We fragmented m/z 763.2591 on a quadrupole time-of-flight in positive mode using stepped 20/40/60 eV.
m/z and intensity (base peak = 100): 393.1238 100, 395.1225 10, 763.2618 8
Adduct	[2M+Na]+
Formula	C20H22N2O3S
